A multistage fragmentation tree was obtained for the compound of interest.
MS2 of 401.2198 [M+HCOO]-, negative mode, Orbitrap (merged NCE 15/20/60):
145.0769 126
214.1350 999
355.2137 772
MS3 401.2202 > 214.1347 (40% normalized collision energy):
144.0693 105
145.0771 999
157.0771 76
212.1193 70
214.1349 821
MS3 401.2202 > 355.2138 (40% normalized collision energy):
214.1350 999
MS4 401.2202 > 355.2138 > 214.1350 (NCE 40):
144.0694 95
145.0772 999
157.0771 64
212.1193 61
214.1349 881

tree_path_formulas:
C21H29N4O4- -(C8H13NO4)-> C13H16N3-
C21H29N4O4- -(CH2O2)-> C20H27N4O2- -(C7H11NO2)-> C13H16N3-
Formula:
C20H28N4O2
Structure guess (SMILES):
CCNC(=O)CCCC(=O)N1CCCC(c2nc3ccc(C)cc3[nH]2)C1
